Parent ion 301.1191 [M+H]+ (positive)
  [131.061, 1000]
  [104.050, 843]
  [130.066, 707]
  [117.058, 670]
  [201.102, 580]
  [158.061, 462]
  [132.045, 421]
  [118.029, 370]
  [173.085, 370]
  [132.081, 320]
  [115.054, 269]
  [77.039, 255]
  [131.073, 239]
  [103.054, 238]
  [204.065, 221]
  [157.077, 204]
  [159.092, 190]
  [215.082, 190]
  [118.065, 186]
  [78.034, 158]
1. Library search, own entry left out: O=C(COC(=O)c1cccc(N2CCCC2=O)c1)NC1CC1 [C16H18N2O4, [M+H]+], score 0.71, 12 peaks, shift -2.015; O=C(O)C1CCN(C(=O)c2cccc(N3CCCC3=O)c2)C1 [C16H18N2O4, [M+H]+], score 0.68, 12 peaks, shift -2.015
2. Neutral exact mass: 300.1110
3. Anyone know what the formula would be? C16H16N2O4
4. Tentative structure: Cc1nc(-c2cccc(N3CC(C(=O)O)CC3=O)c2)oc1C
5. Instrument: Bruker timsTOF Pro 2
6. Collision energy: 60 eV
7. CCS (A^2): 174.9
